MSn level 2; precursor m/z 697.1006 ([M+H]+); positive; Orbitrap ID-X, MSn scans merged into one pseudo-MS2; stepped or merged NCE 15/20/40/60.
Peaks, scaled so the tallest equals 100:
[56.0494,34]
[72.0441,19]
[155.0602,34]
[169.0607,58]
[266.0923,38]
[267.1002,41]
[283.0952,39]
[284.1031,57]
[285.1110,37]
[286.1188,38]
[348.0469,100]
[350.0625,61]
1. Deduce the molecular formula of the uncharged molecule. C30H28N6O6S4
2. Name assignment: Chaetocin
3. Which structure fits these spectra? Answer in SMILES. CN1C(=O)C23CC4(C56CC78SSC(CO)(C(=O)N7C5Nc5ccccc56)N(C)C8=O)c5ccccc5NC4N2C(=O)C1(CO)SS3
4. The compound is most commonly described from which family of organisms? Chaetomiaceae
